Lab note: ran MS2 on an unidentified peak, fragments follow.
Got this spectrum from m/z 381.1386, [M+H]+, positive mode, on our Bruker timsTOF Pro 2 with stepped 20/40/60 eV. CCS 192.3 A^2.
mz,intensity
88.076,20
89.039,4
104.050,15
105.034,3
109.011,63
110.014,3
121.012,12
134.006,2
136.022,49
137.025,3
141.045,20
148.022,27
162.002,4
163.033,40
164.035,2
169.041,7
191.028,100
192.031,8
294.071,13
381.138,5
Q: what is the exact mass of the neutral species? 380.1307. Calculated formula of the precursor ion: C20H21N4O2S+. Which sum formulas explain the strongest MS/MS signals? 163.033 C8H7N2S+, 148.022 C8H6NS+, 136.022 C7H6NS+, 109.011 C6H5S+, 88.076 C4H10NO+. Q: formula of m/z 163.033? C8H7N2S+. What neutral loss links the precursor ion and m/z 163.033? C12H14N2O2. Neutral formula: C20H20N4O2S. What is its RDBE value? 13. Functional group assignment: tertiary amine, aniline nitrogen, nitrile, benzene ring, morpholine, thiophene. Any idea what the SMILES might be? N#Cc1nc(-c2ccccc2)oc1NCC(c1cccs1)N1CCOCC1.
